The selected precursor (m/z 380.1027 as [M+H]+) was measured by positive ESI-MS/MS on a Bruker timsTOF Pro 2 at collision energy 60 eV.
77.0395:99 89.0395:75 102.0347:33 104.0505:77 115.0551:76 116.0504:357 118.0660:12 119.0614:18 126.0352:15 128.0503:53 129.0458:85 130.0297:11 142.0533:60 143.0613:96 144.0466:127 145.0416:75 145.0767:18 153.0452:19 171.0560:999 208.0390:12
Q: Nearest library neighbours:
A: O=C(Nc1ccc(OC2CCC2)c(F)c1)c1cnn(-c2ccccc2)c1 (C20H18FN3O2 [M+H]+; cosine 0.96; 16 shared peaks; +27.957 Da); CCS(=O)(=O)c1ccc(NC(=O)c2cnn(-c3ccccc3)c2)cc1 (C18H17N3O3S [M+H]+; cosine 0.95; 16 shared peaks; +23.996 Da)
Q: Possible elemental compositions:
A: C13H11F2N9O3 (+0.3 ppm), C11H13F4N9S (+0.9 ppm), C18H13F4N3O2 (+2.7 ppm), C13H24Cl2FNO6 (-2.8 ppm); 139 CHNOPSFCl formulas within 10 ppm
Q: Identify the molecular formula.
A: C18H13F4N3O2
Q: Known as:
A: N-[3-fluoro-4-(2,2,2-trifluoroethoxy)phenyl]-1-phenyl-1H-pyrazole-4-carboxamide
Q: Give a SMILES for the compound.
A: O=C(Nc1ccc(OCC(F)(F)F)c(F)c1)c1cnn(-c2ccccc2)c1
